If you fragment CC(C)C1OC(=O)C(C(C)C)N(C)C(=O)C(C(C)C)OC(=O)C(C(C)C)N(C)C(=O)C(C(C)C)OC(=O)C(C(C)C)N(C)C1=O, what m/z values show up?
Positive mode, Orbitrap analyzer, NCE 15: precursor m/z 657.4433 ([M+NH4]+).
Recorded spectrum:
m/z:
640.416, 196.133, 657.444, 214.143, 527.332
abundance:
100, 16, 10, 5, 2
